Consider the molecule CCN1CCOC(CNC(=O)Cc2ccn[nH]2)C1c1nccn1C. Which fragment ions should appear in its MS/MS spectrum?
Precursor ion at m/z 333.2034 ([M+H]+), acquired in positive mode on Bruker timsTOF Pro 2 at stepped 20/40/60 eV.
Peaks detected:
Intense (over 30%):
126.0924
Moderate (5 to 30%):
98.0607, 251.1515, 333.2044
CCS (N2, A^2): 175.7
